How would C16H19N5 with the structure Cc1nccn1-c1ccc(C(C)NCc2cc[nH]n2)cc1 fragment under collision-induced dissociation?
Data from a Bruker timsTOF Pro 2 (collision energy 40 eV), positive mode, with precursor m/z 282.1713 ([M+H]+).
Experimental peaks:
tall: [185.1079 [C12H13N2+] 186.1033 [C11H12N3+]]
medium: [118.0656 [C8H8N+] 158.0845 [C10H10N2+] 159.0915 [C10H11N2+] 186.1158 [C12H14N2+] 202.1343 [C12H16N3+]]
short: [81.0449 [C4H5N2+] 117.0706 [C9H9+] 144.0809 214.1338 [C13H16N3+] 282.1722 [C16H20N5+]]
Collision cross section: 164.6
